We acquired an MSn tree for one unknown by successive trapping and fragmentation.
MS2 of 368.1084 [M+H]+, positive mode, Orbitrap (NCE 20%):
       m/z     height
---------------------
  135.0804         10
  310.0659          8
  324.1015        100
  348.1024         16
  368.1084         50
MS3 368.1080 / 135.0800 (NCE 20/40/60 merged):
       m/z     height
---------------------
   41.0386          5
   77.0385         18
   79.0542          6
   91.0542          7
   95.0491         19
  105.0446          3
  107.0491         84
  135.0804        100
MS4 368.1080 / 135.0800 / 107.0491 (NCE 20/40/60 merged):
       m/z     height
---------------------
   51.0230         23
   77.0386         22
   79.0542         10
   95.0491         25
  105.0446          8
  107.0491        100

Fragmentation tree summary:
C17H15BF4NO3+, minus C8H4BF4NO2 gives C9H11O+, minus C2H4 gives C7H7O+
1. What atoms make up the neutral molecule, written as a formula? C17H14BF4NO3
2. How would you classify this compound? Benzenoids > Benzene and substituted derivatives > Trifluoromethylbenzenes
3. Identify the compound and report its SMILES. CC1(C)OB(O)c2cc(NC(=O)c3ccc(F)cc3C(F)(F)F)ccc21
4. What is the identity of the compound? Acoziborole
